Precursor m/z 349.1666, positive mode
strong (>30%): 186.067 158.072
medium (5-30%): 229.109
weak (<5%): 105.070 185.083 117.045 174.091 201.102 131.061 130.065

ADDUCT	[M+H]+
FORMULA	C20H20N4O2
FRAGMENTS	229.109 C12H13N4O+, 186.067 C10H8N3O+, 158.072 C9H8N3+
RDBE	13
SMILES	Cc1nnc(-c2ccc(C(=O)N3CCOCC3c3ccccc3)cc2)[nH]1
INSTRUMENT	Bruker timsTOF Pro 2
COLLISION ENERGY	40 eV
CCS	188.2
